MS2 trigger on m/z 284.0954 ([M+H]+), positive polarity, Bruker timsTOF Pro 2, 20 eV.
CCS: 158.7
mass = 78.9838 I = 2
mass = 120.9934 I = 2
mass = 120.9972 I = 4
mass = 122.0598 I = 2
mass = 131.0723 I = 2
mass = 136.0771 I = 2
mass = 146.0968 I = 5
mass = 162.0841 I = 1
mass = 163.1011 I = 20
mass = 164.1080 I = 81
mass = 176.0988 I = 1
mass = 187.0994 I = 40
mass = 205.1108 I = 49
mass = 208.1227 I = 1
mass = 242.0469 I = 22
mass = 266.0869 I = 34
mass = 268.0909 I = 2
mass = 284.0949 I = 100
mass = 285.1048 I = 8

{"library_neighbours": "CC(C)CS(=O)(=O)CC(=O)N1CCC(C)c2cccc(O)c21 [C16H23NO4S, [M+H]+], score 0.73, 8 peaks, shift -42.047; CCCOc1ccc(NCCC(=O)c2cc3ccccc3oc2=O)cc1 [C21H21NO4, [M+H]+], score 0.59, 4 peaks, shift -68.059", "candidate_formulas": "C13H17NO4S (+1.0 ppm), C13H15ClFN3O (-2.3 ppm), C14H13N5S (-3.7 ppm), C10H19Cl2N3O2 (+9.5 ppm); 27 CHNOPSFCl formulas within 10 ppm", "formula": "C13H17NO4S", "fragments": "266.0869 C13H16NO3S+; 205.1108 C12H15NO2+; 187.0994 C12H13NO+; 164.1080 C10H14NO+; 146.0968 C10H12N+", "groups": "amide, sulfone, phenol, benzene ring", "smiles": "C(C(=O)N1CCC(C)c2cccc(O)c21)S(C)(=O)=O"}
